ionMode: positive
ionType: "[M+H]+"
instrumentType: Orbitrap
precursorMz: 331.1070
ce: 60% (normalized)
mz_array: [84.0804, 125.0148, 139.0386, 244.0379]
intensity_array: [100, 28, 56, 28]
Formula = C15H15ClN6O
Smiles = N1(c2nc3nonc3nc2Nc2cccc(Cl)c2)CCCCC1
